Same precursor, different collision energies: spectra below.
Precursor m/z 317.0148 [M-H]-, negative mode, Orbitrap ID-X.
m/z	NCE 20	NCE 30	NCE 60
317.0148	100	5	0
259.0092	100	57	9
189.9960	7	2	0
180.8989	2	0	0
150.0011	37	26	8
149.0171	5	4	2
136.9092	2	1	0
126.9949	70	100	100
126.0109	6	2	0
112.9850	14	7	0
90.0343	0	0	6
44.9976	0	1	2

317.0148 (C15H10ClN2O2S-) rules the low-energy spectrum, and 126.9949 (C6H4ClO-) rules the high-energy one.
Question: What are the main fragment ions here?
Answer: 126.9949 C6H4ClO-
Question: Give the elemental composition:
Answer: C15H11ClN2O2S
Question: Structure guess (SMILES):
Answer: N(C(=O)COc1ccc(Cl)cc1)c1ccc2ncsc2c1
